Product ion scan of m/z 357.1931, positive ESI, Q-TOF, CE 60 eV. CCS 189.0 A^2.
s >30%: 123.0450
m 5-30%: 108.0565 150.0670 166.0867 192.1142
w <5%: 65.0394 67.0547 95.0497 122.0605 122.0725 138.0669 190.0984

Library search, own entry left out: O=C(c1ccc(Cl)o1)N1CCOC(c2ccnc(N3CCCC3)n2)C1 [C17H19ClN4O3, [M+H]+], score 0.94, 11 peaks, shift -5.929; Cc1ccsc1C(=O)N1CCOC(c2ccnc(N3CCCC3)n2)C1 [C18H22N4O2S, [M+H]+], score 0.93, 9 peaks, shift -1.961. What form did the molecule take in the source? [M+H]+. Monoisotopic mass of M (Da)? 356.1848. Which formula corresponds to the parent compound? C19H24N4O3. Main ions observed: 150.0670 C7H8N3O+; 123.0450 C7H7O2+; 108.0565 C5H6N3+. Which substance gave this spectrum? 4-(3,5-dimethylfuran-2-carbonyl)-2-[2-(pyrrolidin-1-yl)pyrimidin-4-yl]morpholine. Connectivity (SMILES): Cc1cc(C)oc1C(=O)N1CCOC(c2ccnc(N3CCCC3)n2)C1.
